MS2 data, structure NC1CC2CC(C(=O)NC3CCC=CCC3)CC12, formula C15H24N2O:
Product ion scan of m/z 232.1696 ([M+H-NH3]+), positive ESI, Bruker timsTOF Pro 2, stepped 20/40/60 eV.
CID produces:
strong (>30%): 95.0862 232.1704
medium (5-30%): 77.0390 93.0708 138.0921
weak (<5%): 67.0551 121.0651
